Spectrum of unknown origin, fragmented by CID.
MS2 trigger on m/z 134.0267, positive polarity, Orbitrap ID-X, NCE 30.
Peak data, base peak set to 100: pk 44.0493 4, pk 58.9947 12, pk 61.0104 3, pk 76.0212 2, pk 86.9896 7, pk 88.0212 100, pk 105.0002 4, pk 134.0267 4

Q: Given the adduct [M+H]+, what is the neutral mass? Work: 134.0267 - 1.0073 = 133.0194 Da.
Only C4H7NO2S is consistent with the accurate mass at 5 ppm (-2.5 ppm, RDBE 2).
Product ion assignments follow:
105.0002 C3H5O2S+, loss of CH3N
88.0212 C3H6NS+, loss of formic acid (or H2O + CO) (CH2O2)
86.9896 C3H3OS+, loss of CH5NO
61.0104 C2H5S+, loss of C2H3NO2
58.9947 C2H3S+, loss of glycine (C2H5NO2)
44.0493 C2H6N+, loss of C2H2O2S
What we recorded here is Timonacic, with formula C4H7NO2S and SMILES O=C(O)C1CSCN1.
So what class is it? Carboxylic acids and derivatives
